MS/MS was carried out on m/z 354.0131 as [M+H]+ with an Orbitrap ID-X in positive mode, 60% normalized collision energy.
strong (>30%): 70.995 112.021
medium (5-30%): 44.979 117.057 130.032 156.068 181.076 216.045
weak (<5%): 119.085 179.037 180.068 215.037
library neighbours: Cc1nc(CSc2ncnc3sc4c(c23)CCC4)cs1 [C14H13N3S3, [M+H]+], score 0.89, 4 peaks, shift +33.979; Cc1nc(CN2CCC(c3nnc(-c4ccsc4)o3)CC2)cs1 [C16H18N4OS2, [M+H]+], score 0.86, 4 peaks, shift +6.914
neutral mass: 353.0059
formula: C14H12ClN3O2S2
fragments: 112.021 C5H6NS+
smiles: Cc1nc(CS(=O)(=O)c2nccn2-c2cccc(Cl)c2)cs1
